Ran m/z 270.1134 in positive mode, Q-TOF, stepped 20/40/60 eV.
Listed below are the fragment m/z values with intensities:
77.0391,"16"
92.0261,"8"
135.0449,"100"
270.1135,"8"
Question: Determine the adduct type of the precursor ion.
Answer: [M+H]+
Question: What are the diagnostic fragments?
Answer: 135.0449 = methylenedioxybenzyl or methoxybenzoyl, 77.0391 = phenyl
Question: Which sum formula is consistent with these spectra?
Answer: C16H15NO3
Question: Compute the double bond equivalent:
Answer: 10
Question: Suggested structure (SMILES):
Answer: COc1ccccc1C(=O)N1CCOc2ccccc21
